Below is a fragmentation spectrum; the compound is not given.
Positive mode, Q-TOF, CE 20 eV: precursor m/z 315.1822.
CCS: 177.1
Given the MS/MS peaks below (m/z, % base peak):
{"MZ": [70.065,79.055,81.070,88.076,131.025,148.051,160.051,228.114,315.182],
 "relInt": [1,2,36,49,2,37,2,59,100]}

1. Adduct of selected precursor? [M+H]+
2. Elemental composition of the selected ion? C17H23N4O2+
3. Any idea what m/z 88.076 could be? C4H10NO+
4. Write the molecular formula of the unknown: C17H22N4O2
5. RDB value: 9
6. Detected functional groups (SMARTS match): amide; tertiary amine; nitrile; pyridine; morpholine
7. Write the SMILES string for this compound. N#Cc1ccc(C(=O)NCC2(N3CCOCC3)CCCC2)nc1
